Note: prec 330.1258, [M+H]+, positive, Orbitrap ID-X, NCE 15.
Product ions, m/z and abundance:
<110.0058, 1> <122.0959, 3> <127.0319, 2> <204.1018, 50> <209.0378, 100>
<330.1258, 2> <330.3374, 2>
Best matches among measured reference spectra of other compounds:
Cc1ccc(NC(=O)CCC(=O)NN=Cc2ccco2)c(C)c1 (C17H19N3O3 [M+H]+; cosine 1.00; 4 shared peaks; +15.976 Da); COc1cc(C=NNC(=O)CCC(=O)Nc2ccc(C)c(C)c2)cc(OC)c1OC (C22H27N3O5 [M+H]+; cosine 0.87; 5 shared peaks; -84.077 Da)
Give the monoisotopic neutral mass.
329.1198
Which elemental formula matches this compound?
C17H19N3O2S
State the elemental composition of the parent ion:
C17H20N3O2S+
Proposed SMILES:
Cc1ccc(NC(=O)CCC(=O)NN=Cc2cccs2)cc1C
